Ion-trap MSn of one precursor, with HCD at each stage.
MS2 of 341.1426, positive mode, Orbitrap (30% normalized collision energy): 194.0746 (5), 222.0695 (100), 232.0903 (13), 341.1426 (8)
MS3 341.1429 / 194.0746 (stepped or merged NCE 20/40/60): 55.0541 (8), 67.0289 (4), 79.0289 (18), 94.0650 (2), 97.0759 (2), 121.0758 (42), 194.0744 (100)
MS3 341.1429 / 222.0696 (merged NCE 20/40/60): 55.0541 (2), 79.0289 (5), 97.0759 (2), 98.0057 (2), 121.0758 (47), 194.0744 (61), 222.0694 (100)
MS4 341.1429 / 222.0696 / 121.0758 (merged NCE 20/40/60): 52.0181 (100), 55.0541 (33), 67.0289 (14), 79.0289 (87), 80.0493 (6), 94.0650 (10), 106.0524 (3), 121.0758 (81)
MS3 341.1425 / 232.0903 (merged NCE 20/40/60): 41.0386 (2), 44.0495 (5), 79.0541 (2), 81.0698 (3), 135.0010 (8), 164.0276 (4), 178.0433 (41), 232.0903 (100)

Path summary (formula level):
C18H21N4OS+, minus C9H9NO gives C9H12N3S+
C18H21N4OS+, minus C8H9N gives C10H12N3OS+
ADDUCT	[M+H]+
FORMULA	C18H20N4OS
SMILES	O=C(CSc1cc(N2CCCC2)ncn1)N1CCc2ccccc21
